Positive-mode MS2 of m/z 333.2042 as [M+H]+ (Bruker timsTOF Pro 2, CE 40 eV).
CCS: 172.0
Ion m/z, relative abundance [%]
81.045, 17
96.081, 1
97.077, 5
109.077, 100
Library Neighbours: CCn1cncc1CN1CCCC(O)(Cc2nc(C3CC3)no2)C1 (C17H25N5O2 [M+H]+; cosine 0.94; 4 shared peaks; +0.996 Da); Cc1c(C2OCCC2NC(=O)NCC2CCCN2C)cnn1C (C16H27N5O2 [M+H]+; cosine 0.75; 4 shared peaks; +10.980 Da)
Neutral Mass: 332.1961
Candidate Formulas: C11H27F3N6S (-0.2 ppm), C16H24N6O2 (+2.6 ppm), C15H28N2O6 (+6.6 ppm), C24H25F (+8.7 ppm); 28 CHNOPSFCl formulas within 10 ppm
Formula: C16H24N6O2
Fragments: 109.077 C6H9N2+, 97.077 C5H9N2+, 81.045 C4H5N2+
Rdbe: 8
Groups: lactam, secondary amine, imidazole
Smiles: CCn1cncc1CNC1CCCCN(Cc2nc(C)no2)C1=O
